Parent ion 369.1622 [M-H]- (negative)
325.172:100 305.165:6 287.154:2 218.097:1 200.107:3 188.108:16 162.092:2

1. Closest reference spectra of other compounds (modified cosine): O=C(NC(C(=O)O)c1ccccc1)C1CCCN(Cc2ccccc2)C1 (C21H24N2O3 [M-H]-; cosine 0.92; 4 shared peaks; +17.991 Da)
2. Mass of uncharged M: 370.1693
3. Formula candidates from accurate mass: C21H23FN2O3 (+0.6 ppm), C18H27ClF4O (+2.2 ppm), C16H32ClO5P (+5.1 ppm), C15H28ClFN2O5 (+6.5 ppm), C12H27ClN6O5 (-9.9 ppm); 73 CHNOPSFCl formulas within 10 ppm
4. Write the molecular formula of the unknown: C21H23FN2O3
5. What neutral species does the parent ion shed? CO2 (carbon dioxide) to 325.172
6. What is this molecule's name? (2S)-2-({1-[(3-fluorophenyl)methyl]piperidin-3-yl}formamido)-2-phenylacetic acid
7. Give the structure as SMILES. O=C(NC(C(=O)O)c1ccccc1)C1CCCN(Cc2cccc(F)c2)C1
8. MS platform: Bruker timsTOF Pro 2
9. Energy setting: 20 eV
10. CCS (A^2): 210.6
